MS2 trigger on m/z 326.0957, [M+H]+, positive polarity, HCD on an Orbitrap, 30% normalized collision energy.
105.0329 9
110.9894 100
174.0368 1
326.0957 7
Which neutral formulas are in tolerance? C17H15N3O2S (-0.2 ppm), C12H18F2NO5P (-2.0 ppm), C10H18ClFN5O2P (+4.2 ppm), C12H10F3N7O (-4.5 ppm); 31 CHNOPSFCl formulas within 5 ppm. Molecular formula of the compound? C17H15N3O2S. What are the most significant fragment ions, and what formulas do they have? 110.9894 C5H3OS+. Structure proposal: O=C(c1ccsc1)N1CCC(c2noc(-c3ccccc3)n2)C1.
